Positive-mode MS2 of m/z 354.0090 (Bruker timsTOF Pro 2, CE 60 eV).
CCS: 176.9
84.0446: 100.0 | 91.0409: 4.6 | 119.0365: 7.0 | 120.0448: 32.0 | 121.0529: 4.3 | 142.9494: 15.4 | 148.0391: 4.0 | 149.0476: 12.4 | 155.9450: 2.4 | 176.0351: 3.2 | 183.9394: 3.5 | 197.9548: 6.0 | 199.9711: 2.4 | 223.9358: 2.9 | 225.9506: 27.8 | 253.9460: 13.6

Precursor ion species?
[M+H]+
Elemental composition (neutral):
C13H12BrN3O4
Parent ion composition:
C13H13BrN3O4+
What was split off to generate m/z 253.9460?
C4H8N2O
Structure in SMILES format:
O=C1CC(NC(=O)c2cc3c(cc2Br)NC(=O)CO3)CN1
